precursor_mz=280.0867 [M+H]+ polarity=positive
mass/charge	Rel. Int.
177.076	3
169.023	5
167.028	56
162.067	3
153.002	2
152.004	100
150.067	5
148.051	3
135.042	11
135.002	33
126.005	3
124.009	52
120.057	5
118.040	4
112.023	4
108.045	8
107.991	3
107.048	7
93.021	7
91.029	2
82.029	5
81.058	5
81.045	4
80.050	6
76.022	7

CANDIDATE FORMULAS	C12H19Cl2NO2 (+0.5 ppm), C11H13N5O2S (+1.5 ppm), C8H11F2N5O4 (+5.4 ppm); 28 CHNOPSFCl formulas within 10 ppm
FORMULA	C11H13N5O2S
FRAGMENTS	108.045 C6H6NO+; 81.058 C5H7N+; 80.050 C5H6N+; 76.022 C2H6NS+
GROUPS	amide, methoxy, thioether, pyridine
SMILES	CNC(=O)CSc1nncn1-c1ccc(OC)nc1
INSTRUMENT	Bruker timsTOF Pro 2
COLLISION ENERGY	60 eV
CCS	161.7
